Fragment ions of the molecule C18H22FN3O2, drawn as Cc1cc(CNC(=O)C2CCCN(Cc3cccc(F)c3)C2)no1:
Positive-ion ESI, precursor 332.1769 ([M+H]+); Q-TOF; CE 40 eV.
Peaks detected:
DOMINANT (30-100%): 109.0453 [C7H6F+] 192.1191 [C12H15FN+]. INTERMEDIATE (5-30%): 110.0605 [C6H8NO+] 152.0882 [C9H11FN+] 220.1138 [C13H15FNO+]. MINOR (0-5%): 82.0656 [C5H8N+] 83.0294.
